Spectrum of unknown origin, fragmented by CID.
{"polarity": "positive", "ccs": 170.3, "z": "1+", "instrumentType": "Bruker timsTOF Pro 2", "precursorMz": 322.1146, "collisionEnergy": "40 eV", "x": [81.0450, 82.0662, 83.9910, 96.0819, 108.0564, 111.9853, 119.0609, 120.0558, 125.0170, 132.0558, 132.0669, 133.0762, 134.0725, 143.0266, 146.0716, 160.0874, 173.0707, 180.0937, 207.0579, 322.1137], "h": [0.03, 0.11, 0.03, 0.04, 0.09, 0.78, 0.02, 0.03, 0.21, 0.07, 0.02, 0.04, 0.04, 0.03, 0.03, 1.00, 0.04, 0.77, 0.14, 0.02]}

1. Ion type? [M+H]+
2. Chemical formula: C14H16FN5OS
3. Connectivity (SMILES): CN(CC1CC(F)CN1c1ccncn1)C(=O)c1cscn1
